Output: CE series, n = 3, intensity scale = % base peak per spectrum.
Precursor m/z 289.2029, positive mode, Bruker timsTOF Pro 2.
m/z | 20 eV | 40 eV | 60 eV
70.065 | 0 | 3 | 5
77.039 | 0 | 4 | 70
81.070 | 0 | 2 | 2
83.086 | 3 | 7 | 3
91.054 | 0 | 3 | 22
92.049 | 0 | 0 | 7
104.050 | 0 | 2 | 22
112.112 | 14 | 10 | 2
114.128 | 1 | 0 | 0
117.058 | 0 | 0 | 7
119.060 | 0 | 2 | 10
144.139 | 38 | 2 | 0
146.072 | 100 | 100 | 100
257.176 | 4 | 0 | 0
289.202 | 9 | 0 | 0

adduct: [M+H]+
formula: C16H24N4O
smiles: n1ncn(-c2ccccc2)c1CNCC(CC(C)C)OC
